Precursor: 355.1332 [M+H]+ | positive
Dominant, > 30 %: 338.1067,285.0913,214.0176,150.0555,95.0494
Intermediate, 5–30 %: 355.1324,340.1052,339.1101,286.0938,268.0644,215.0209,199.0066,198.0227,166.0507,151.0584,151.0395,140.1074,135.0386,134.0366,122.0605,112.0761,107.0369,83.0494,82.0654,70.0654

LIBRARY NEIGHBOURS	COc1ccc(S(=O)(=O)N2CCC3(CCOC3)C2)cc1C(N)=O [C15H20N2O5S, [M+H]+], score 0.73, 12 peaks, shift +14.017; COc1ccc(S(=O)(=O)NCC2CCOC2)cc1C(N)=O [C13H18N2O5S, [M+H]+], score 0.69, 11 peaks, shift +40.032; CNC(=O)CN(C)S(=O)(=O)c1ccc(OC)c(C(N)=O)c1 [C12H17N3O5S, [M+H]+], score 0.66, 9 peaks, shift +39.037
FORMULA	C16H22N2O5S
FRAGMENTS	338.1067 C16H20NO5S+, 285.0913 C12H17N2O4S+, 214.0176 C8H8NO4S+, 150.0555 C8H8NO2+, 95.0494 C6H7O+
GROUPS	amide; methoxy; sulfonamide; benzene ring
SMILES	COc1ccc(S(=O)(=O)N(CC2CCOC2)C2CC2)cc1C(N)=O
INSTRUMENT	Bruker timsTOF Pro 2
COLLISION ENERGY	20/40/60 eV combined
CCS	176.1
